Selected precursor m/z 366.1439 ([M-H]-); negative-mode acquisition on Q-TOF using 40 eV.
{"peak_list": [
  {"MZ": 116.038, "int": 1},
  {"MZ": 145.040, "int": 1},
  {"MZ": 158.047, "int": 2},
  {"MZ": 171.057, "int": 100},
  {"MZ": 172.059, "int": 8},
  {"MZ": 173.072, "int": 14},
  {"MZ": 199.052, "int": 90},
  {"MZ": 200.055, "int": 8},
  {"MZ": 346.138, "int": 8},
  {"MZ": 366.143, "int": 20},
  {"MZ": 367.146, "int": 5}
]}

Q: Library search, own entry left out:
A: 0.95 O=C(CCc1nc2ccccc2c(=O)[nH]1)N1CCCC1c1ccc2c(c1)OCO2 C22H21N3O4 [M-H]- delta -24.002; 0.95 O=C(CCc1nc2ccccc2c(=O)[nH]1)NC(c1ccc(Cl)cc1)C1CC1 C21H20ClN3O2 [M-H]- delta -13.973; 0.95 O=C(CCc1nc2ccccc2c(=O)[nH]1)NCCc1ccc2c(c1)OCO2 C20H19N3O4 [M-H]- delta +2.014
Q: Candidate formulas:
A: C18H20F3N3O2 (+1.1 ppm), C15H21F4N3O3 (-2.0 ppm), C17H28Cl2FNO2 (+8.3 ppm), C9H24ClF2N7O4 (-9.4 ppm); 76 CHNOPSFCl formulas within 10 ppm
Q: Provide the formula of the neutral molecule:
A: C18H20F3N3O2
Q: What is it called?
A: 3-(4-oxo-3,4-dihydroquinazolin-2-yl)-N-[3-(trifluoromethyl)cyclohexyl]propanamide
Q: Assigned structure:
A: C1CCC(NC(=O)CCc2nc3ccccc3c(=O)[nH]2)CC1C(F)(F)F
